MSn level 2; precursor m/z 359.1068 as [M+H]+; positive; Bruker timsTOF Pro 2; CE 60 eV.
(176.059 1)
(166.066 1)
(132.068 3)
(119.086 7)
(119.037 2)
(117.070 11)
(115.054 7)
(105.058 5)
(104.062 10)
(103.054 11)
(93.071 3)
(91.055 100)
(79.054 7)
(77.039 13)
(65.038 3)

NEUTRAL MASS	358.0987
FORMULA	C18H18N2O4S
DIAGNOSTIC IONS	91.055 = benzyl/tropylium; 77.039 = phenyl
SMILES	c1(C(C)C)cccc(S(=O)(=O)Nc2cccc3c2C(=O)N(C)C3=O)c1
